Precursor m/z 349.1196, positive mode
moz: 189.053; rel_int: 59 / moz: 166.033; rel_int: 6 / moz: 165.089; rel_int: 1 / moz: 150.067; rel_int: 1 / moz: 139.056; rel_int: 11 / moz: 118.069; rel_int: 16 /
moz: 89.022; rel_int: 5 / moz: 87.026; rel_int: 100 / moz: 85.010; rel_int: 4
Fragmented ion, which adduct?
[M+H]+
Formula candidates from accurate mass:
C15H19F3N2O2S (+1.1 ppm), C9H21FN4O7S (+2.4 ppm), C14H17N6O3P (+6.7 ppm); 98 CHNOPSFCl formulas within 10 ppm
Formula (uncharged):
C15H19F3N2O2S
Q: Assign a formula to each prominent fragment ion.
189.053 C9H8F3O+; 118.069 C5H12NS+; 87.026 C4H7S+
Can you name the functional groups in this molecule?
methoxy, urea, thioether, benzene ring, trifluoromethyl
What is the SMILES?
COc1ccc(C(NC(=O)N(C)C2CCSC2)C(F)(F)F)cc1
Instrument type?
Bruker timsTOF Pro 2
Collision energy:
40 eV
Collision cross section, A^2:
177.4
